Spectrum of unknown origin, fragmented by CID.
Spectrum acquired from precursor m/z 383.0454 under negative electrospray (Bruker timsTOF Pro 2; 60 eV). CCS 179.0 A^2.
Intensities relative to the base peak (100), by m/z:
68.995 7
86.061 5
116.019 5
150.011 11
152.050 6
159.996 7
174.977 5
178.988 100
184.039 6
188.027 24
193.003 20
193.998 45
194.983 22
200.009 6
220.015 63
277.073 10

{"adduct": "[M-H]-", "precursor_ion": "C14H15ClF3N2O3S-", "fragments": "178.988 C7H3ClF3-; 86.061 C4H8NO-; 68.995 CF3-", "formula": "C14H16ClF3N2O3S", "groups": "amide; sulfonamide; benzene ring; piperidine; trifluoromethyl; aryl chloride", "smiles": "CC(=O)N1CCC(NS(=O)(=O)c2ccc(Cl)cc2C(F)(F)F)CC1"}
